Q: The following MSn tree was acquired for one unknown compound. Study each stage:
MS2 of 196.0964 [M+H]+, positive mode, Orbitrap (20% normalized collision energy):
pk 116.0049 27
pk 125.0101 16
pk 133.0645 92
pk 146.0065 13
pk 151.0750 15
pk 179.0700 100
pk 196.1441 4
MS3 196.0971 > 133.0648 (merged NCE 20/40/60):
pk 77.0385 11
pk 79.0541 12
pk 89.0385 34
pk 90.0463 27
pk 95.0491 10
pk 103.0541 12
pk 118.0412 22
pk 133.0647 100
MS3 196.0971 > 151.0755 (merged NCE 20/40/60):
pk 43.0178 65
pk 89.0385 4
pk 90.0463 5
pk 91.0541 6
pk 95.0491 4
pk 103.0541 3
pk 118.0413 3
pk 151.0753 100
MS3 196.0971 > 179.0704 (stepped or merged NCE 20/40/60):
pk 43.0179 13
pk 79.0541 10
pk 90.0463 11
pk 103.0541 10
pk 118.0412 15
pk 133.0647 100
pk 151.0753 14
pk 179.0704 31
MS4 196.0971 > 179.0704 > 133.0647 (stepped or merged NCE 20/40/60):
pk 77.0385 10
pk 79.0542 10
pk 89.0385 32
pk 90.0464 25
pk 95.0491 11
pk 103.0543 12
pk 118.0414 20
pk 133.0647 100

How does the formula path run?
C10H14NO3+ -(CH5NO2)-> C9H9O+
C10H14NO3+ -(CH3NO)-> C9H11O2+
C10H14NO3+ -(H3N)-> C10H11O3+ -(CH2O2)-> C9H9O+
1. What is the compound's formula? C10H13NO3
2. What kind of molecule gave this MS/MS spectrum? Organic acids and derivatives / Carboxylic acids and derivatives
3. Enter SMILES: COc1ccc(C(C)(N)C(=O)O)cc1
